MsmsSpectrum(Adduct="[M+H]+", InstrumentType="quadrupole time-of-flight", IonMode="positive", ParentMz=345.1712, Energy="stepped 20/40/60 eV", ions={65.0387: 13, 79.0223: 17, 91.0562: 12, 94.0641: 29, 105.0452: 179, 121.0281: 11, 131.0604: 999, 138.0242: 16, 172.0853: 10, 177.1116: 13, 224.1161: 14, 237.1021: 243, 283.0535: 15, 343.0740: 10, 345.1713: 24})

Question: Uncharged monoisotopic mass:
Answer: 344.1637
Question: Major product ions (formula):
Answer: 237.1021 C15H13N2O+, 131.0604 C8H7N2+, 105.0452 C6H5N2+
Question: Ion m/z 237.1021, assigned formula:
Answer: C15H13N2O+
Question: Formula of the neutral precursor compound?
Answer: C21H20N4O
Question: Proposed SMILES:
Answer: c1cncc(CNCc2ccc(OCc3cn4ccccc4n3)cc2)c1
